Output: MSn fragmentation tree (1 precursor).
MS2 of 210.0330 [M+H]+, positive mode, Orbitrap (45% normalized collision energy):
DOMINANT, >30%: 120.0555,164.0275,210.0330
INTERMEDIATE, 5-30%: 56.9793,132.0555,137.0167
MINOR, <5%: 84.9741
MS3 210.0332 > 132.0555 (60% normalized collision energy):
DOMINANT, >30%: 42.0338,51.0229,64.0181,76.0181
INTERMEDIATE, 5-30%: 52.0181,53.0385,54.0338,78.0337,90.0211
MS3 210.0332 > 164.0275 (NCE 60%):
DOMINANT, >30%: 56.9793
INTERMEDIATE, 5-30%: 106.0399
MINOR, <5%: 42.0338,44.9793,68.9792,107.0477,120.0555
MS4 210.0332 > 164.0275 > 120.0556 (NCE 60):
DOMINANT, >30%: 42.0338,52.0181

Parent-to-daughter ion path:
C8H8N3O2S+ -(CH2O2)-> C7H6N3S+ -(CS)-> C6H6N3+
Deduce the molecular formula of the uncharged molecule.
C8H7N3O2S
Connectivity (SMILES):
s1cc(C(=O)O)nc1-c1cnn(C)c1
